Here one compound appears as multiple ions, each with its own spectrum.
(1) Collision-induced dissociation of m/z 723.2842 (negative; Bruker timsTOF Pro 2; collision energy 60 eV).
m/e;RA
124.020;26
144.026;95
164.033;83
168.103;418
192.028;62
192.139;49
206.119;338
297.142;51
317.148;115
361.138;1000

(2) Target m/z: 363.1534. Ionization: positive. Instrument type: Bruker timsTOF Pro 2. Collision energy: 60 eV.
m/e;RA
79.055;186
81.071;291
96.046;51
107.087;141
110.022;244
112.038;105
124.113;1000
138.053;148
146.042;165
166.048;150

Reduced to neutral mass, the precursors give 362.1457 from 723.2842 as [2M-H]-, 362.1461 from 363.1534 as [M+H]+.
1. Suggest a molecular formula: C16H21F3N2O4
2. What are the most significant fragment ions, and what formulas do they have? from the [M+H]+ precursor, 166.048 C6H7F3NO+, 138.053 C5H7F3N+, 124.113 C8H14N+, 110.022 C3H3F3N+, 81.071 C6H9+
3. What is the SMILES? C(=O)(O)C1CC2CCCCC2N1C(=O)C1CC(=O)N(CC(F)(F)F)C1
4. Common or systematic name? 1-[5-oxo-1-(2,2,2-trifluoroethyl)pyrrolidine-3-carbonyl]-octahydro-1H-indole-2-carboxylic acid
